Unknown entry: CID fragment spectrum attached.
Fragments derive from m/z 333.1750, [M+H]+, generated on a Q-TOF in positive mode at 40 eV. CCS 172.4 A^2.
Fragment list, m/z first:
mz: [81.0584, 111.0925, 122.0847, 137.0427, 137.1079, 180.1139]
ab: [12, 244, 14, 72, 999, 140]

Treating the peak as [M+H]+ leaves a neutral of 333.1750 - 1.0073 = 332.1677 Da.
Mass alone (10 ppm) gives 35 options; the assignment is C17H24N4OS, error +1.9 ppm, RDBE 8.
Product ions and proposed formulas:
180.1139 C9H14N3O+, loss of C8H11NS
137.1079 C8H13N2+, loss of C9H12N2OS
137.0427 C8H9S+, loss of C9H16N4O
111.0925 C6H11N2+, loss of C11H14N2OS
Fragment-to-structure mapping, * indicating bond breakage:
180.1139 *C(=O)NC(C)c1c(C)nn(C)c1C
137.1079 *C(C)c1c(C)nn(C)c1C
137.0427 *Cc1ccc(SC)cc1
111.0925 *c1c(C)nn(C)c1C
The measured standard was 1-{[4-(methylsulfanyl)phenyl]methyl}-3-[1-(1,3,5-trimethyl-1H-pyrazol-4-yl)ethyl]urea (C17H24N4OS), SMILES Cn1nc(C)c(C(C)NC(=O)NCc2ccc(SC)cc2)c1C.
